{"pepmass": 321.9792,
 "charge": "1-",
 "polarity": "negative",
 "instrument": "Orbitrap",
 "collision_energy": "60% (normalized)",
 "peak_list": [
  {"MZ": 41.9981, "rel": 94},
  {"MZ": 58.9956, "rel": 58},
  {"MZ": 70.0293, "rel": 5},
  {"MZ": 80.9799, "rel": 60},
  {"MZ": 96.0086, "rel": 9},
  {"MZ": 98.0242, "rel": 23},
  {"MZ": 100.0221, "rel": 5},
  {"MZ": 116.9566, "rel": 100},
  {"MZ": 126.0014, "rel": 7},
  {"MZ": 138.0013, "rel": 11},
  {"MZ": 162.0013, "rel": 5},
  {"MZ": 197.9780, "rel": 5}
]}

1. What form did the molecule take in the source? [M-H]-
2. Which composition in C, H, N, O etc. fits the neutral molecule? C11H14ClNO2S3
3. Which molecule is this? 5-Chloro-N-[(6-hydroxy-1,4-dithiepan-6-yl)methyl]thiophene-2-carboxamide
4. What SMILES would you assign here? O=C(NCC1(O)CSCCSC1)c1ccc(Cl)s1
